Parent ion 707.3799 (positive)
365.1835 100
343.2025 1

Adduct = [2M+Na]+
Neutral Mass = 342.1943
Formula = C20H26N2O3
Fragments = 365.1835 C20H26N2NaO3+
Instrument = Bruker timsTOF Pro 2
Collision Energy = 20 eV
Ccs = 256.2
